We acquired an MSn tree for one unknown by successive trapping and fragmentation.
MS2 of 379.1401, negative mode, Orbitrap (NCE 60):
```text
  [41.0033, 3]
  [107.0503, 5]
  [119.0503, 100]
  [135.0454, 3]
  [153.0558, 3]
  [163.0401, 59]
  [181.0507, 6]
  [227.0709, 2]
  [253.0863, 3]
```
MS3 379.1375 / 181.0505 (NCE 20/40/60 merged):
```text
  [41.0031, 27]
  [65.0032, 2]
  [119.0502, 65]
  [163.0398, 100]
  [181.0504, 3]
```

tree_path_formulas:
C19H23O8-, minus C10H14O4 gives C9H9O4-
{"adduct": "[M-H]-", "formula": "C19H24O8", "class": "Benzoic acids and derivatives", "name": "methyl 2-(4,5-dihydroxy-6-methoxy-3,6-dimethyl-2-oxocyclohex-3-en-1-yl)oxy-4-hydroxy-3,6-dimethylbenzoate", "smiles": "COC(=O)c1c(C)cc(O)c(C)c1OC1C(=O)C(C)=C(O)C(O)C1(C)OC"}
